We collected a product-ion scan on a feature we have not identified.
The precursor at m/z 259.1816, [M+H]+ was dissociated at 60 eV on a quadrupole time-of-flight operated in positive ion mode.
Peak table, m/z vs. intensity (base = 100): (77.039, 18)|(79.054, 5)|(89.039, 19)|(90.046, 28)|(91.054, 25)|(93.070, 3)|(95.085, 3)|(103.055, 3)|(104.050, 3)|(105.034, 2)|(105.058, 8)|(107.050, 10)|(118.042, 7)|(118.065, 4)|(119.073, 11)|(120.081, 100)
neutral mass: 258.1732
diagnostic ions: 91.054 = benzyl/tropylium, 77.039 = phenyl
formula: C16H22N2O
rdbe: 7
smiles: c1cc(C(=O)NC)ccc1CNC12CCCCC1C2
